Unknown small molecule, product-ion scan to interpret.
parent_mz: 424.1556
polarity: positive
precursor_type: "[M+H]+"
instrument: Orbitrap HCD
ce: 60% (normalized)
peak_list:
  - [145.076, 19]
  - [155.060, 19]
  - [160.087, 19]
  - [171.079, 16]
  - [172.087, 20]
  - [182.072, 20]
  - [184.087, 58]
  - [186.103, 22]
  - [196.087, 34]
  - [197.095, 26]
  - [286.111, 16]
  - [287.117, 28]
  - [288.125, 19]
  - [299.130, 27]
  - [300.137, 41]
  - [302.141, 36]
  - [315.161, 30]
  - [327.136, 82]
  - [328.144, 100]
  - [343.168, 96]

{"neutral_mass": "423.1477", "precursor_ion": "C20H22N7O2S+", "formula": "C20H21N7O2S", "rdbe": "14", "smiles": "Cc1ccc(Nc2nccc(N(C)c3ccc4c(C)[nH]nc4c3)n2)cc1S(N)(=O)=O", "name": "VEGFR-2-IN-6"}
